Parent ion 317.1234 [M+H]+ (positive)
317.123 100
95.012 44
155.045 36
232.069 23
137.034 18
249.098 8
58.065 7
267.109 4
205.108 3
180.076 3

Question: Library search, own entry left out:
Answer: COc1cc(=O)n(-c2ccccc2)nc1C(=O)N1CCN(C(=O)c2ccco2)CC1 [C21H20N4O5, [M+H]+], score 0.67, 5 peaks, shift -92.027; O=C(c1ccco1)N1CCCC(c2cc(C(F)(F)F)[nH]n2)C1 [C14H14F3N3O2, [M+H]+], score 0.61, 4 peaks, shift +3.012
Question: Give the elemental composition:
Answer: C15H16N4O4
Question: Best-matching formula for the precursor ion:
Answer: C15H17N4O4+
Question: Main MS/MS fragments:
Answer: 249.098 C11H13N4O3+; 205.108 C10H13N4O+; 137.034 C6H5N2O2+; 95.012 C5H3O2+; 58.065 C3H8N+
Question: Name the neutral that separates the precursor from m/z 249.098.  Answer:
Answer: C4H4O
Question: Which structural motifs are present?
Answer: amide; piperazine; furan
Question: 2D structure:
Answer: Cn1nc(C(=O)N2CCN(C(=O)c3ccco3)CC2)ccc1=O
Question: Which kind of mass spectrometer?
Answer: Orbitrap ID-X
Question: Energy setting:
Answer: 20% (normalized)
